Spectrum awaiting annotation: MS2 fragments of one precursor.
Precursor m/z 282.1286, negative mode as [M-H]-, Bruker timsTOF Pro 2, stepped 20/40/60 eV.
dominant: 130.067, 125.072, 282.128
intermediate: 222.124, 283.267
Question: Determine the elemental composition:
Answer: C13H21N3O2S
Question: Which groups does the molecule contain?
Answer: urea, thioether
Question: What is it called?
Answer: 2,2-dimethyl-N-[5-(propan-2-yl)-1,2-oxazol-3-yl]thiomorpholine-4-carboxamide
Question: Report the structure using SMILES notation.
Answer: CC(C)c1cc(NC(=O)N2CCSC(C)(C)C2)no1
